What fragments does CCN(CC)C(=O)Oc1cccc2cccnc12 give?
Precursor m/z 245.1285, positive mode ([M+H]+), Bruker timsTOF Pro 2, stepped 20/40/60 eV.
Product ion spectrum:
72.0455:16 100.0763:100 128.0502:7 172.0403:20 245.1297:5
Collision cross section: 152.6
